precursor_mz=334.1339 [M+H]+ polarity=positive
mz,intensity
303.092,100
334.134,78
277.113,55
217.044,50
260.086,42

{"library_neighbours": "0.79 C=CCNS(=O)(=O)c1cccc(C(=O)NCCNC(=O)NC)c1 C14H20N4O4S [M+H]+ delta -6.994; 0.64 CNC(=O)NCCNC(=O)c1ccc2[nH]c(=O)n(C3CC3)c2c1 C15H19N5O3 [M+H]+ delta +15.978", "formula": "C15H19N5O2S", "fragments": "303.092 C14H15N4O2S+, 277.113 C13H17N4OS+, 217.044 C11H9N2OS+", "smiles": "CNC(=O)NCCNC(=O)c1cccc(-n2ccnc2SC)c1", "name": "N-{2-[(methylcarbamoyl)amino]ethyl}-3-[2-(methylsulfanyl)-1H-imidazol-1-yl]benzamide", "instrument": "Bruker timsTOF Pro 2", "collision_energy": "20 eV", "ccs": "184.5"}
